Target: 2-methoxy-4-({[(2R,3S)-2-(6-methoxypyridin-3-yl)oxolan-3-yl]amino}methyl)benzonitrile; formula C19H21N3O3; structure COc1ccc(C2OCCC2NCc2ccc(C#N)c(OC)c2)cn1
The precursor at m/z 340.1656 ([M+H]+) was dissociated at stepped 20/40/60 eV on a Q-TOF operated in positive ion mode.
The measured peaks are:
• 89.039[8%] <C7H5+>
• 108.045[6%] <C6H6NO+>
• 116.050[7%] <C8H6N+>
• 122.061[10%] <C7H8NO+>
• 138.056[10%] <C7H8NO2+>
• 140.071[18%] <C7H10NO2+>
• 146.060[49%] <C9H8NO+>
• 163.087[6%] <C9H11N2O+>
• 178.087[6%] <C10H12NO2+>
• 194.106[7%] <C10H14N2O2+>
• 340.166[100%] <C19H22N3O3+>
Ion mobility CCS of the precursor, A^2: 172.3
